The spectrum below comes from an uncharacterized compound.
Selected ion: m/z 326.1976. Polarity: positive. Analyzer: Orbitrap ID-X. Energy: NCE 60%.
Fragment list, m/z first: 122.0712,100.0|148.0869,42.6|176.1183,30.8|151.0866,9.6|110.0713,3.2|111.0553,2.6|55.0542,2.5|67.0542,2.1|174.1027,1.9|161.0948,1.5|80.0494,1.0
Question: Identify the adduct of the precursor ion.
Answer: [M+H]+
Question: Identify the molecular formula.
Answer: C18H23N5O
Question: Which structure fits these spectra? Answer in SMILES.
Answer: Cc1ccnc(N2CCC(n3nc4c(cc3=O)CCCC4)CC2)n1
